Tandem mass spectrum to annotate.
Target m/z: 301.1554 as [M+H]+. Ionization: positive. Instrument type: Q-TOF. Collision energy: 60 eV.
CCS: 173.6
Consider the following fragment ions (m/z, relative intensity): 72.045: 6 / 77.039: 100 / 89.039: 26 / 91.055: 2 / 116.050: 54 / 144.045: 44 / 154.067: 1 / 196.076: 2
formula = C17H20N2O3
smiles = CCC1(C)COCCN1C(=O)c1cc(-c2ccccc2)no1
name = 3-ethyl-3-methyl-4-(3-phenyl-1,2-oxazole-5-carbonyl)morpholine
